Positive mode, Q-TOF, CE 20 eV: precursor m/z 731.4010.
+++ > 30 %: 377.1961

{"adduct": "[2M+Na]+", "formula": "C20H26N4O2"}
